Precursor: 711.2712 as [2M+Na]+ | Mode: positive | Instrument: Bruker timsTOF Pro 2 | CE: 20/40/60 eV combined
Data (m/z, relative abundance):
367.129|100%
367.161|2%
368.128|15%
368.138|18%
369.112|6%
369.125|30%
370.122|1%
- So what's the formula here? C18H21ClN4O
